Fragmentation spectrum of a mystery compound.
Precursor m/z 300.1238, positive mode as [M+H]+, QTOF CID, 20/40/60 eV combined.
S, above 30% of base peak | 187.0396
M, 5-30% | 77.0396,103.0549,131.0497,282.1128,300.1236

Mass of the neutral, [M+H]+ basis: 300.1238 - 1.0073 = 299.1165 Da
A 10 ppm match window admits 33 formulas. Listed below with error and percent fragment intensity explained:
C10H17N7O2S +0.3 ppm, 100%
C17H17NO4 +2.6 ppm, 100%
C15H19F2NOS +3.3 ppm, 100%
C12H18ClN5O2 +5.4 ppm, 100%
C10H14FN7O3 +7.7 ppm, 100%
Coverage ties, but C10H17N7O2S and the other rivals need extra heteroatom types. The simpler C17H17NO4 is right (+2.6 ppm; RDBE 10).
Product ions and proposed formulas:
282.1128 C17H16NO3+, loss of water (H2O)
187.0396 C11H7O3+, loss of C6H11NO
131.0497 C9H7O+, loss of C8H11NO3
77.0396 C6H5+, loss of C11H13NO4; phenyl
Matched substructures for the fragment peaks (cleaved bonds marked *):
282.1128 *C1CN(C(=O)c2ccc(Oc3ccccc3)o2)CC12CC2
187.0396 *C(=O)c1ccc(Oc2ccccc2)o1
77.0396 *c1ccccc1
Candidate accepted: O=C(c1ccc(Oc2ccccc2)o1)N1CC(O)C2(CC2)C1, C17H17NO4.
